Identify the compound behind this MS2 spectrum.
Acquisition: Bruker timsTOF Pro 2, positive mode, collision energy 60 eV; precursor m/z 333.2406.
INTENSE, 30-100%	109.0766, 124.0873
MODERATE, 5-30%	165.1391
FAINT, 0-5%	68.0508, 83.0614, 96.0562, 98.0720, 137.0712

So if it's [M+H]+, the molecule itself is 333.2406 - 1.0073 = 332.2333 Da.
A 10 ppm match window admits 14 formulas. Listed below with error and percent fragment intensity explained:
C14H29FN6O2 -0.8 ppm, 99%
C15H33N4O2P -2.4 ppm, 99%
C17H28N6O +2.6 ppm, 100%
C16H32N2O5 +6.6 ppm, 33%
C14H32N6OS -7.5 ppm, 99%
Fragment-based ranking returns C17H28N6O; error = +2.6 ppm, RDBE = 7.
MS2 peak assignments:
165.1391 C10H17N2+, loss of C7H12N4O
124.0873 C6H10N3+, loss of C11H19N3O
109.0766 C6H9N2+, loss of C11H20N4O
68.0508 C4H6N+, loss of C13H23N5O
Candidate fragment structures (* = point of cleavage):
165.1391 *Cc1c(C)nn(CC(C)C)c1C
124.0873 *CCCc1nncn1C
Verdict: 2-[3,5-dimethyl-1-(2-methylpropyl)-1H-pyrazol-4-yl]-N-[3-(4-methyl-4H-1,2,4-triazol-3-yl)propyl]acetamide, formula C17H28N6O, SMILES C(CNC(=O)Cc1c(C)nn(CC(C)C)c1C)Cc1nncn1C.
